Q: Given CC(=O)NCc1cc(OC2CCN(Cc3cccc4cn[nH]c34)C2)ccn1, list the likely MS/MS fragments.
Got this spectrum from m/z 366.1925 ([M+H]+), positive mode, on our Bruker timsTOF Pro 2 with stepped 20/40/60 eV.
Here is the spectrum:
M/Z: 77.039,104.050,108.045,125.071,131.061,149.071,167.082,200.119,236.140,366.193
abundance: 4,3,4,5,100,2,9,31,9,15
CCS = 182.8
